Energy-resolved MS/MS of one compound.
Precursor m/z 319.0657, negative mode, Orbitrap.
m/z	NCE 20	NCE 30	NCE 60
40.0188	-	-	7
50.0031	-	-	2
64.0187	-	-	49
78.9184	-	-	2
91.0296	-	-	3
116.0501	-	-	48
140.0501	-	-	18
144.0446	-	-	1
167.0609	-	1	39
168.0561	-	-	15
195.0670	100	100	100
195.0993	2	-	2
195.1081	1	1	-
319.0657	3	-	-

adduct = [M-H]-
formula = C17H12N4OS
smiles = Oc1ccc(Sc2ccc3nnc(-c4ccccc4)n3n2)cc1
